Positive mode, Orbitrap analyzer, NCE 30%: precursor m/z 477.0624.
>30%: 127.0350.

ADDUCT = [M+H]+
FORMULA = C22H19BrF2N2O3
FRAGMENTS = 127.0350 C7H5F2+
CLASS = Benzoic acids and derivatives
SMILES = CNC(=O)c1ccc(C)c(-n2c(C)cc(OCc3ccc(F)cc3F)c(Br)c2=O)c1
